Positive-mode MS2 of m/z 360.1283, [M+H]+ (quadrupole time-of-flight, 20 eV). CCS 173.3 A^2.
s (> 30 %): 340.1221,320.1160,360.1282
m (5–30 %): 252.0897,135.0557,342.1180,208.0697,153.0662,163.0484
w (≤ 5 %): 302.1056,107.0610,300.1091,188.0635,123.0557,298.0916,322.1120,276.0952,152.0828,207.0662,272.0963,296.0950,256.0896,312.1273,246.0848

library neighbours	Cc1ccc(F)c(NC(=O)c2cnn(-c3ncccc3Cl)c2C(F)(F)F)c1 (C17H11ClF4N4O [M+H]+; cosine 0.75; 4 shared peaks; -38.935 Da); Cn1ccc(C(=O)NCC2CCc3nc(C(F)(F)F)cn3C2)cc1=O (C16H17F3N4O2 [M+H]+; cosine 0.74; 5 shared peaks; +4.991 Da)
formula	C14H16F3N5O3
fragments	342.1180 C14H15F3N5O2+; 340.1221 C14H16F2N5O3+; 320.1160 C14H15FN5O3+; 208.0697 C7H9F3N3O+; 135.0557 C7H7N2O+
neutral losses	H2O (water) to 342.1180; FH (hydrogen fluoride) to 340.1221
groups	amide; pyrazole; trifluoromethyl
smiles	Cc1cn(CC(=O)NC2COCC2Oc2cn[nH]c2)nc1C(F)(F)F
name	2-[4-methyl-3-(trifluoromethyl)-1H-pyrazol-1-yl]-N-[(3S,4S)-4-(1H-pyrazol-4-yloxy)oxolan-3-yl]acetamide
